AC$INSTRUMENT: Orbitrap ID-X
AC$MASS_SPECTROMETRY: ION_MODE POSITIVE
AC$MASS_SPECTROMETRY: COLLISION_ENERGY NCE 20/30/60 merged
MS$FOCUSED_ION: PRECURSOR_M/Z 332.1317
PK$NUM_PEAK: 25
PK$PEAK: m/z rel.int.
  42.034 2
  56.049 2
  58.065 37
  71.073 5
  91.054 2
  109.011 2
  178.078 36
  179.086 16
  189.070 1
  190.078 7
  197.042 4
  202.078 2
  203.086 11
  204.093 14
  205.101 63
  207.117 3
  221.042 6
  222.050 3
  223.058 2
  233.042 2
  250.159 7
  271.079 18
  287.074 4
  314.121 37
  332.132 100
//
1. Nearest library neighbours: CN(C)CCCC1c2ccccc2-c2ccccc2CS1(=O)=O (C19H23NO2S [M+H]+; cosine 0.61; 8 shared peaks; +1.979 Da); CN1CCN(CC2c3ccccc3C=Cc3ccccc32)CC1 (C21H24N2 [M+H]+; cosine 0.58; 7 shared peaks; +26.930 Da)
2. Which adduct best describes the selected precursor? [M+H]+
3. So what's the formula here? C18H21NO3S
4. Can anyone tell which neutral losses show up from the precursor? H2O (water) to 314.121
5. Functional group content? sulfone, alcohol, tertiary amine, benzene ring
6. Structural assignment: CN(C)CCC1c2ccccc2C(O)c2ccccc2S1(=O)=O
